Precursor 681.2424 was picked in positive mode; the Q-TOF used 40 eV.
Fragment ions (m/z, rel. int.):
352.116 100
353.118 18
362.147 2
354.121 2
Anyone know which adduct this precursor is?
[2M+Na]+
Q: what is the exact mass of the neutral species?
329.1263
From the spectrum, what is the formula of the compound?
C18H19NO5
Report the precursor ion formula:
C36H38N2NaO10+
Can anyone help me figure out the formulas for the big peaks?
352.116 C18H19NNaO5+
